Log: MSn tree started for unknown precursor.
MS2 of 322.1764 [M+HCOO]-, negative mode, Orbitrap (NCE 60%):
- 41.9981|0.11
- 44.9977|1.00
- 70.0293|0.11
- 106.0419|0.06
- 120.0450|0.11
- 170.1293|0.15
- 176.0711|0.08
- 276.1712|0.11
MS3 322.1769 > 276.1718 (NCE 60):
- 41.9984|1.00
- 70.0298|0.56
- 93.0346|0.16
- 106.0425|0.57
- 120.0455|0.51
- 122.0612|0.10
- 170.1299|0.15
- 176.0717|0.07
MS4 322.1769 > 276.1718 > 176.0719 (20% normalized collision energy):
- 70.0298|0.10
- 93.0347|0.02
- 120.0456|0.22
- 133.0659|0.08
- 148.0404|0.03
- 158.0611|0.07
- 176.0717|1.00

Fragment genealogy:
C16H24N3O4- -(CH2O2)-> C15H22N3O2- -(C5H12N2)-> C10H10NO2-
FORMULA: C15H23N3O2
SMILES: C1CN(C(C)C(=O)NCc2cccc(O)c2)CCN1C
